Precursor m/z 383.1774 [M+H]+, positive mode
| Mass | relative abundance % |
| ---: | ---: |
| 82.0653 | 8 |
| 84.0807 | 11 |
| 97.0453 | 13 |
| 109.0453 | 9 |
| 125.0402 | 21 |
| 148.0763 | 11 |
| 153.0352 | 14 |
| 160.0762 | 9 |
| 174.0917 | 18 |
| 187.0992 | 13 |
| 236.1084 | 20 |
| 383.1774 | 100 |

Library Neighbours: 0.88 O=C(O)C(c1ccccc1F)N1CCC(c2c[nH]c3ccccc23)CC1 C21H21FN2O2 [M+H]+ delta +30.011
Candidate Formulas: C22H23FN2O3 (+2.2 ppm), C12H27N6O6P (-7.4 ppm), C18H19FN8O (+9.3 ppm); 87 CHNOPSFCl formulas within 10 ppm
Formula: C22H23FN2O3
Precursor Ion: C22H24FN2O3+
Fragments: 236.1084 C13H15FNO2+, 174.0917 C11H12NO+, 125.0402 C7H6FO+
Diagnostic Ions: 109.0453 = fluorobenzyl; 84.0807 = tetrahydropyridinium (piperidine type)
Name: 2-(2-fluorophenyl)-2-[4-(5-methoxy-1H-indol-3-yl)piperidin-1-yl]acetic acid
Smiles: COc1ccc2[nH]cc(C3CCN(C(C(=O)O)c4ccccc4F)CC3)c2c1
Instrument: Bruker timsTOF Pro 2
Collision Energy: stepped 20/40/60 eV
Ccs: 195.8
